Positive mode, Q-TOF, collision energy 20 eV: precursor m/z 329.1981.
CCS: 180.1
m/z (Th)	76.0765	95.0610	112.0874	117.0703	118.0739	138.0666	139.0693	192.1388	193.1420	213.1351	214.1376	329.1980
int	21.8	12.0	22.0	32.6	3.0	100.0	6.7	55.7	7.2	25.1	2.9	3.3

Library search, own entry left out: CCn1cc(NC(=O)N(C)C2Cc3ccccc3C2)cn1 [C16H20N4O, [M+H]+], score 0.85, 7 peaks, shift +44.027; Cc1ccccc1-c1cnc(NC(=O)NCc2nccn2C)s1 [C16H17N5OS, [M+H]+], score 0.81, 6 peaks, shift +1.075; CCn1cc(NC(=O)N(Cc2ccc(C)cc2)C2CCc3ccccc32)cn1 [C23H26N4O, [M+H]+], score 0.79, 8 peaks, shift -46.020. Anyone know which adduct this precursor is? [M+H]+. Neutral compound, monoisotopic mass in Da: 328.1899. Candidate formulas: C16H29N2O3P (-2.3 ppm), C18H24N4O2 (+2.7 ppm), C14H30ClFN2O3 (-6.3 ppm), C11H21FN10O (+7.4 ppm); 29 CHNOPSFCl formulas within 10 ppm. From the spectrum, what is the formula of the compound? C18H24N4O2. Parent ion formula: C18H25N4O2+. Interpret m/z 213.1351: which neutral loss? C9H8. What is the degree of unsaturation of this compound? 9. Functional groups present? alcohol; urea; benzene ring; imidazole. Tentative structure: Cn1ccnc1CNC(=O)N(CCCO)C1CCc2ccccc21. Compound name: 1-(2,3-dihydro-1H-inden-1-yl)-1-(3-hydroxypropyl)-3-[(1-methyl-1H-imidazol-2-yl)methyl]urea.
